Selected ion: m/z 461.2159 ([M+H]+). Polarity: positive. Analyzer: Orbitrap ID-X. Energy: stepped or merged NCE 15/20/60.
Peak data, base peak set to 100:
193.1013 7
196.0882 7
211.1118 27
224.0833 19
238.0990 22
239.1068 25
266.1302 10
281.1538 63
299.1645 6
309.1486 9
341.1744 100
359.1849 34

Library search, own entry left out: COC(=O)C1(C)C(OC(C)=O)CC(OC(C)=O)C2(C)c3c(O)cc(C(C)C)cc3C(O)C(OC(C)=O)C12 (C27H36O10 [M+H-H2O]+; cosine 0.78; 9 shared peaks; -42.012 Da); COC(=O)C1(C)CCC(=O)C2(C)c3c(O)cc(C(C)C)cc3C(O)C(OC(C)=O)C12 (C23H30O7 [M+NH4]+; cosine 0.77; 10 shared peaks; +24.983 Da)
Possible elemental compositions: C15H30F2N6O8 (-1.5 ppm), C25H32O8 (-2.4 ppm), C19H37ClO10 (+2.4 ppm); 95 CHNOPSFCl formulas within 5 ppm
What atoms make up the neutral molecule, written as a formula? C25H32O8
Fragment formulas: 359.1849 C21H27O5+; 341.1744 C21H25O4+; 281.1538 C19H21O2+; 239.1068 C16H15O2+; 211.1118 C15H15O+
Count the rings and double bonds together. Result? 10
Any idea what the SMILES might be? c1c(C(C)C)cc(O)c2c1C(=O)C(OC(C)=O)C1C(C)(C(=O)OC)CCC(OC(C)=O)C21C
